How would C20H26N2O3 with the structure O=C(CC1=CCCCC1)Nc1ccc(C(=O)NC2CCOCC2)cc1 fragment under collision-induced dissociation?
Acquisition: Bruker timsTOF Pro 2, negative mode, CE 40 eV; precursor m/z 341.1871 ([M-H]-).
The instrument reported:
m/z 341.1863;20(C20H25N2O3-) 245.0941;95(C13H13N2O3-) 219.1191;10 219.1141;63(C12H15N2O2-) 118.0302;100(C7H4NO-) 92.0503;27(C6H6N-)
Ion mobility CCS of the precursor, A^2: 202.7
